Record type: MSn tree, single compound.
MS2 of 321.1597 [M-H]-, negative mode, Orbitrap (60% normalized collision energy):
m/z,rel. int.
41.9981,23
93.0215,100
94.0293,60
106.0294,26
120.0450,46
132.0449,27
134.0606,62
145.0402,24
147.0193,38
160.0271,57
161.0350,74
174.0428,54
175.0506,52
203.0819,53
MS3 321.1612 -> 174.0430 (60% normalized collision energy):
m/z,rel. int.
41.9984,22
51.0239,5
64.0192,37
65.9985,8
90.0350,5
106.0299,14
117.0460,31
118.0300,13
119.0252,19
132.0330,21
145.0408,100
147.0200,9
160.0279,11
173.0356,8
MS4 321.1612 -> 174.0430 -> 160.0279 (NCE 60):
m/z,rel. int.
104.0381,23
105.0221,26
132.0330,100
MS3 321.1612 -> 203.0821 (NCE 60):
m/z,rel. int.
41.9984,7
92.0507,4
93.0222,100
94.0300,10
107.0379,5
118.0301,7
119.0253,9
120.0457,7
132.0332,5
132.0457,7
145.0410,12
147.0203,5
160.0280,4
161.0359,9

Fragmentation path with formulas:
C20H21N2O2- -(C11H15)-> C9H6N2O2- -(CH2)-> C8H4N2O2-
C20H21N2O2- -(C9H10)-> C11H11N2O2-
Question: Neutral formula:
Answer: C20H22N2O2
Question: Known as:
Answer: N-cyclopropyl-5-hydroxy-N-[3-(2-methylphenyl)cyclobutyl]pyridine-3-carboxamide
Question: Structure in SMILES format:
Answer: Cc1ccccc1C1CC(N(C(=O)c2cncc(O)c2)C2CC2)C1
